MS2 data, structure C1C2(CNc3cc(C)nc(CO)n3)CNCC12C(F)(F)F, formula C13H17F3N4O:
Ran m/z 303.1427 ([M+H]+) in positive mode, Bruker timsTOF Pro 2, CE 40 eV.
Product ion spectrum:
strong (>30%): 303.144 [C13H18F3N4O+] 164.070 [C7H9F3N+] 162.054 [C7H7F3N+] 152.083 [C7H10N3O+] 140.083 [C6H10N3O+] 122.072
medium (5-30%): 274.117 [C12H15F3N3O+] 144.063 115.037 107.061 97.046 94.066
Collision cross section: 169.0
